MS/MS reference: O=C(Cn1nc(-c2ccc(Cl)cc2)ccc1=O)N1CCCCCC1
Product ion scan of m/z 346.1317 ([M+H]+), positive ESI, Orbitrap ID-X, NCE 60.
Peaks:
    219.0333 <100>
    192.0220 <10>
    191.0379 <43> "C10H8ClN2+"
    184.0641 <21>
    183.0563 <17>
    164.0269 <14>
    156.0689 <10> "C10H8N2+"
    100.1123 <88> "C6H14N+"
